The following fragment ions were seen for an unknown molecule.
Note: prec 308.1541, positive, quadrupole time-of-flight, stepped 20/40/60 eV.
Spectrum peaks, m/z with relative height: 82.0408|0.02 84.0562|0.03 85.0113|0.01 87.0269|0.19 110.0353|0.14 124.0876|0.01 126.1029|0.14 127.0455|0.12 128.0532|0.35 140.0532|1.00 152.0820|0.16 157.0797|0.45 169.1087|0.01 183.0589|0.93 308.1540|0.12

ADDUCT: [M+H]+
NEUTRAL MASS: 307.1467
FRAGMENTS: 183.0589 C8H11N2OS+; 157.0797 C7H13N2S+; 140.0532 C7H10NS+
FORMULA: C14H21N5OS
SMILES: Cc1nc(CCNC(=O)Nc2cnn(C(C)C)c2)sc1C
NAME: 1-[2-(4,5-dimethyl-1,3-thiazol-2-yl)ethyl]-3-[1-(propan-2-yl)-1H-pyrazol-4-yl]urea
